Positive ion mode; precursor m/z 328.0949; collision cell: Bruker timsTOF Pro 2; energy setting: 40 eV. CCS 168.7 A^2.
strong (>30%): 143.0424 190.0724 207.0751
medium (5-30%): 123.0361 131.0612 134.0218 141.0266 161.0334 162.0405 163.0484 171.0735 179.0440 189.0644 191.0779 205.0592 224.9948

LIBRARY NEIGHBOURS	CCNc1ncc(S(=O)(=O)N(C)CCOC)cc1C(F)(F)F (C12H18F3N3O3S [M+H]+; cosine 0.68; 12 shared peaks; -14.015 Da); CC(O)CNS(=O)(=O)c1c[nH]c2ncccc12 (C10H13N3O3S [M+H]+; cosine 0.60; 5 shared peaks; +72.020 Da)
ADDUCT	[M+H]+
CANDIDATE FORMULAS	C11H16F3N3O3S (+3.6 ppm), C18H14FNO4 (-9.4 ppm), C9H16F2N5O4P (-9.7 ppm); 69 CHNOPSFCl formulas within 10 ppm
FORMULA	C11H16F3N3O3S
FRAGMENTS	224.9948 C6H4F3N2O2S+, 189.0644 C8H8F3N2+, 163.0484 C6H6F3N2+
RDBE	4
SMILES	CCNc1ncc(S(=O)(=O)N(C)CCO)cc1C(F)(F)F
